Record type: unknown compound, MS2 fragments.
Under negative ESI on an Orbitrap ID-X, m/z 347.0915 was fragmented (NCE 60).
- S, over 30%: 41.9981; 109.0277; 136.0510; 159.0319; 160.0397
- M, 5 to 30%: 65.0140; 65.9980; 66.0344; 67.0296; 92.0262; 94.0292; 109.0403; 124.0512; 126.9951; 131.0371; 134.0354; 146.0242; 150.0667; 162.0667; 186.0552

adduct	[M-H]-
formula	C16H17ClN4O3
smiles	COc1cc(N2CCN(C(=O)c3cc(O)ccc3Cl)CC2)ncn1
